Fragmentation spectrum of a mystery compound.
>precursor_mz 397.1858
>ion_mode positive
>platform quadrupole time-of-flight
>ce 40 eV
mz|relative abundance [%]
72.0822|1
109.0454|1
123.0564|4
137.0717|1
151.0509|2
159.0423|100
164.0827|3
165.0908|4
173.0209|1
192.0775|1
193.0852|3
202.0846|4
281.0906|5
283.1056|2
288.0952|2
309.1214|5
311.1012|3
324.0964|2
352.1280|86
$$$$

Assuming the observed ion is [M+H]+, M is 397.1858 - 1.0073 = 396.1785 Da.
Mass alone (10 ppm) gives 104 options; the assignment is C19H23F3N4O2, error +3.1 ppm, RDBE 9.
Explained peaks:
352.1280 C17H17F3N3O2+, loss of dimethylamine or ethylamine (C2H7N)
202.0846 C10H11F3N+, loss of C9H13N3O2
159.0423 C8H6F3+, loss of C11H18N4O2
This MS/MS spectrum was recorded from Cc1nc(C(=O)N(CCN(C)C)Cc2cccc(C(F)(F)F)c2)c(=O)[nH]c1C, which has the formula C19H23F3N4O2.
